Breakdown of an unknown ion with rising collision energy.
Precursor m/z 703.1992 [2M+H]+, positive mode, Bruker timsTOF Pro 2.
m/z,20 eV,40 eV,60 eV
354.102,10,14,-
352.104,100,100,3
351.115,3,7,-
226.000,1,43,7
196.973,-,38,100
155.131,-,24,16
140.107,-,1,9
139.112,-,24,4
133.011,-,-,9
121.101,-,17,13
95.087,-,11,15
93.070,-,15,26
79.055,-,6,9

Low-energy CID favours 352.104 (C17H22NO3S2+), whereas high-energy CID favours 196.973 (C8H5O2S2+).
{"fragments": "352.104 C17H22NO3S2+, 226.000 C9H8NO2S2+, 196.973 C8H5O2S2+, 155.131 C9H17NO+, 139.112 C9H15O+, 121.101 C9H13+, 95.087 C7H11+, 93.070 C7H9+", "formula": "C17H21NO3S2", "smiles": "O=S(=O)(NCC1CCOC2(CCC2)C1)c1csc2ccccc12"}
